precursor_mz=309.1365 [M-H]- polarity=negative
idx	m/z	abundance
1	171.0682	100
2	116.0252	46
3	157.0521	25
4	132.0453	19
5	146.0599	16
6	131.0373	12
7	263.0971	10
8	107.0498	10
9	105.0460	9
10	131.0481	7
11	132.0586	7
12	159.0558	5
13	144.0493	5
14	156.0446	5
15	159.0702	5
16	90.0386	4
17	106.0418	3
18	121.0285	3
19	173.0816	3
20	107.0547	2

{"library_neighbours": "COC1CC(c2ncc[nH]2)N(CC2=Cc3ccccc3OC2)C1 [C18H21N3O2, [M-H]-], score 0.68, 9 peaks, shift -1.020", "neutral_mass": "310.1430", "candidate_formulas": "C14H27FO2S2 (+0.4 ppm), C9H20ClFN8O (+1.7 ppm), C17H18N4O2 (+2.6 ppm), C11H20F2N4O4 (-4.8 ppm); 32 CHNOPSFCl formulas within 10 ppm", "formula": "C17H18N4O2", "smiles": "C1CN(c2nc(C)nc3[nH]ccc23)CC(c2cccc(O)c2)O1", "instrument": "Bruker timsTOF Pro 2", "collision_energy": "60 eV", "ccs": "168.2"}
